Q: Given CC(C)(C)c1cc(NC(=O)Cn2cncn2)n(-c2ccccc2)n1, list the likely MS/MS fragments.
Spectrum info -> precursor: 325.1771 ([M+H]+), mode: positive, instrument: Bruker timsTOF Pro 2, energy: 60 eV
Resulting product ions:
212.119:69[C13H14N3+] 198.103:25[C12H12N3+] 172.088:44[C10H10N3+] 145.076:100[C9H9N2+] 143.062:21[C9H7N2+] 118.065:45 116.050:23 84.081:20
